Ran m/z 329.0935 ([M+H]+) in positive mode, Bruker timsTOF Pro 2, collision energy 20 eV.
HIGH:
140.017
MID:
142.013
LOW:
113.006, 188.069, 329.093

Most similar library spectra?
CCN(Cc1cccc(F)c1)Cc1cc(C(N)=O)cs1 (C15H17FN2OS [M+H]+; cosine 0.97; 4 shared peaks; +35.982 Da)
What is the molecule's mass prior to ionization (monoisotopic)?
328.0857
Based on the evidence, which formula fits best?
C15H15F3N2OS
Putative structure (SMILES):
CN(Cc1ccc(C(F)(F)F)cc1)Cc1cc(C(N)=O)cs1
